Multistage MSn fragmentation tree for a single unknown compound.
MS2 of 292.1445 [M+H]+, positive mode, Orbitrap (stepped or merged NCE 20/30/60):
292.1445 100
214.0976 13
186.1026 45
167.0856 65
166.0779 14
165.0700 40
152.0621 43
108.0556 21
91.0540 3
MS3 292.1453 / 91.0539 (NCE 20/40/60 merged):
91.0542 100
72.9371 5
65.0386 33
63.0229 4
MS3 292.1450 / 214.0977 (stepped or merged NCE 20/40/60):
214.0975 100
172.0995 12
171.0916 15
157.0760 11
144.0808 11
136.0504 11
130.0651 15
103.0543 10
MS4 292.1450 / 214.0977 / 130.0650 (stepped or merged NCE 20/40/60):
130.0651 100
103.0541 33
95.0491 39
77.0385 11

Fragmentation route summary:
C18H18N3O+, minus C11H11N3O gives C7H7+
C18H18N3O+, minus C6H6 gives C12H12N3O+
1. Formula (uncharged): C18H17N3O
2. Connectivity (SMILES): Cn1cc(NC(=O)C(c2ccccc2)c2ccccc2)cn1
